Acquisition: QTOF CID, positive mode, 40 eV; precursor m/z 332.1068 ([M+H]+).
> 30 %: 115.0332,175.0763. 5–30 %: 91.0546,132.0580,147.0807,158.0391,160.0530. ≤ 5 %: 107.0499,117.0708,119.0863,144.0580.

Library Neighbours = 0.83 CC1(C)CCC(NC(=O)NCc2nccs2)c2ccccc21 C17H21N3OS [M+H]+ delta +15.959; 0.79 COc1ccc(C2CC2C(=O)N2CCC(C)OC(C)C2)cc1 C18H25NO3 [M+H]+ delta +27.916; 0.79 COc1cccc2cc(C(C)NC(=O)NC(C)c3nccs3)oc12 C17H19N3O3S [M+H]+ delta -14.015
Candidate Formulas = C12H20ClF2NO5 (-0.9 ppm), C16H17N3O3S (+1.4 ppm), C11H12F3N7O2 (-2.8 ppm), C9H11F6N7 (+4.6 ppm), C12H23ClFNO4S (-7.6 ppm); 66 CHNOPSFCl formulas within 10 ppm
Formula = C16H17N3O3S
Rdbe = 10
Smiles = CCc1nnsc1C(=O)NC(C)c1cc2cccc(OC)c2o1
